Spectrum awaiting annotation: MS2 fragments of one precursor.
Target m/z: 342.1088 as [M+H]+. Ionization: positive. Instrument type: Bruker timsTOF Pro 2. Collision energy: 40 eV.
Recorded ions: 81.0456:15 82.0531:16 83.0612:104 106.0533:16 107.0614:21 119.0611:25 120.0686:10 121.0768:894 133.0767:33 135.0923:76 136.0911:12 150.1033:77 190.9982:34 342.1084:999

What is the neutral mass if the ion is [M+H]+? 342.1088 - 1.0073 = 341.1015 Da.
Formula: C15H17F2N3O2S, +1.7 ppm, RDBE 8 (one of 79 candidates at 10 ppm).
With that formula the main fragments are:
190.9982 C7H5F2O2S+, loss of C8H13N3
83.0612 C4H7N2+, loss of C11H11F2NO2S
Product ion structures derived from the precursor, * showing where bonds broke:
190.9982 *S(=O)(=O)c1cc(C)c(F)cc1F
Result: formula C15H17F2N3O2S, SMILES Cc1cc(S(=O)(=O)NCC2CCn3ccnc3C2)c(F)cc1F
